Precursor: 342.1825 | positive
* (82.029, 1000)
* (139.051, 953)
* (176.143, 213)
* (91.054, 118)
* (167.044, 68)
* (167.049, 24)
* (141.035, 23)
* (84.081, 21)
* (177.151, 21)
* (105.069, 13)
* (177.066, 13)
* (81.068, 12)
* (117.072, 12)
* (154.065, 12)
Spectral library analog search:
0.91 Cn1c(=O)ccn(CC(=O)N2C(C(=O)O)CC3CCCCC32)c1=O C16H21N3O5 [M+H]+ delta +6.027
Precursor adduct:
[M+H]+
What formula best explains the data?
C19H23N3O3
Substructure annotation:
amide, benzene ring, piperidine, pyrimidine
Structure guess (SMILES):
Cn1c(=O)ccn(CC(=O)N2CCCCC2Cc2ccccc2)c1=O
Proposed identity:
1-[2-(2-benzylpiperidin-1-yl)-2-oxoethyl]-3-methyl-1,2,3,4-tetrahydropyrimidine-2,4-dione
Instrument:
Bruker timsTOF Pro 2
Energy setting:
40 eV
Collision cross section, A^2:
178.0
